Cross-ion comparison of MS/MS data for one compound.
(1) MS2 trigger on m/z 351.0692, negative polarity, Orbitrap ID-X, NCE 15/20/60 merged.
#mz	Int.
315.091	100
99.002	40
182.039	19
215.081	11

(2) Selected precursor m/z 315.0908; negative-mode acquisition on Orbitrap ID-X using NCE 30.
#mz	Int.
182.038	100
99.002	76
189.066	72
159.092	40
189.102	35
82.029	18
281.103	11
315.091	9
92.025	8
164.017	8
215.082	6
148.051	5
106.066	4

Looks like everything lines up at 316.0998 from 351.0692 as [M+Cl]-, 316.0981 from 315.0908 as [M-H]- neutral.
{"formula": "C15H16N4O2S", "fragments": "from the [M-H]- precursor, 189.102 C11H13N2O-, 189.066 C10H9N2O2-, 182.038 C7H8N3OS-, 159.092 C10H11N2-, 99.002 C3H3N2S-", "smiles": "Cc1ccccc1NC(=O)N1CCN(c2nccs2)C(=O)C1"}
